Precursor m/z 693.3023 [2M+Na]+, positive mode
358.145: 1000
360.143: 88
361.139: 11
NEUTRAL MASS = 335.1555
FORMULA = C18H25NO3S
PRECURSOR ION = C36H50N2NaO6S2+
FRAGMENTS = 358.145 C18H25NNaO3S+
INSTRUMENT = Bruker timsTOF Pro 2
COLLISION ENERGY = stepped 20/40/60 eV
CCS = 267.8
